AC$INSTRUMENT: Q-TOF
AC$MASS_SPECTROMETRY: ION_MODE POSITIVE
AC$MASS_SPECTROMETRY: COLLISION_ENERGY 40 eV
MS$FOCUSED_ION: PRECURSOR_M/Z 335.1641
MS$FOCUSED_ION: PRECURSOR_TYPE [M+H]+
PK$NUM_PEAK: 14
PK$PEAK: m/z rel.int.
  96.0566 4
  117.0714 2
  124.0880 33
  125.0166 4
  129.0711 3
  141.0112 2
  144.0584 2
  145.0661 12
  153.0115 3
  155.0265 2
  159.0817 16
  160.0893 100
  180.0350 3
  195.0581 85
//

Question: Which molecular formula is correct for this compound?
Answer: C17H23ClN4O
Question: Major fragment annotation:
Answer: 195.0581 C11H12ClO+; 159.0817 C11H11O+; 145.0661 C10H9O+; 125.0166 C7H6Cl+; 124.0880 C6H10N3+
Question: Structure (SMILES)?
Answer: CCn1nc(C)c(CNC2CCCc3c(OC)ccc(Cl)c32)n1
